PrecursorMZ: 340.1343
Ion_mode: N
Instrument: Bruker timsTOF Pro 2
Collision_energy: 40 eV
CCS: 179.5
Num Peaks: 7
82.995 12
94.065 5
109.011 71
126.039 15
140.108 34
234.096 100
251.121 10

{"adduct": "[M+HCOO]-", "formula": "C14H21N3O2S", "fragments": "234.096 C13H16NOS-, 140.108 C8H14NO-, 126.039 C6H8NS-, 109.011 C6H5S-, 82.995 C4H3S-", "smiles": "NC(=O)NC(CC(=O)NCC1CCCC1)c1cccs1"}
